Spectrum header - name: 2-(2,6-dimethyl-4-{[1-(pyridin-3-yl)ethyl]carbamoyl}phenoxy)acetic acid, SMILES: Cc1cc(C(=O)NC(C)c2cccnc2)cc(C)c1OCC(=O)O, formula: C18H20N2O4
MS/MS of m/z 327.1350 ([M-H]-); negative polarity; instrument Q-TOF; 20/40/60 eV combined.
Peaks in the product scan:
[120.0582, 6],
[121.0663, 26],
[163.0640, 3],
[269.1306, 100]
CCS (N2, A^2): 181.5
